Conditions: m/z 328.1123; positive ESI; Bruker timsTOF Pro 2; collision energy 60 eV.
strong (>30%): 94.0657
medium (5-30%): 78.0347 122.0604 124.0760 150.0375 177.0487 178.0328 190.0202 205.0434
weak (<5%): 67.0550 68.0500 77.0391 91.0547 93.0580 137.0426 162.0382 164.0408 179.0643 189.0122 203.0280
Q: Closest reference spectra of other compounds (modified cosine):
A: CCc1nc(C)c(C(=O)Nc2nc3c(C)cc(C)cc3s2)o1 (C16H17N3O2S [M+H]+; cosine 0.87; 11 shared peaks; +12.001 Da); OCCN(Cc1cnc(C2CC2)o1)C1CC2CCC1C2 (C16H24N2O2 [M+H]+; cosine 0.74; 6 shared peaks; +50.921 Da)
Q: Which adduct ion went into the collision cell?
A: [M+H]+
Q: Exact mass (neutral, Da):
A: 327.1041
Q: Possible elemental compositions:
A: C15H11F2N7 (+1.9 ppm), C17H17N3O2S (+2.7 ppm), C14H18F5NS (-9.1 ppm), C16H16F3NO3 (-9.8 ppm), C9H15F6N3O3 (+10.0 ppm); 58 CHNOPSFCl formulas within 10 ppm
Q: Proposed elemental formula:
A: C17H17N3O2S
Q: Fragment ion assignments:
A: 205.0434 C10H9N2OS+; 122.0604 C7H8NO+; 94.0657 C6H8N+
Q: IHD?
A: 11
Q: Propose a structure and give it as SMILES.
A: Cc1cc(C)c2nc(NC(=O)c3oc(C4CC4)nc3C)sc2c1
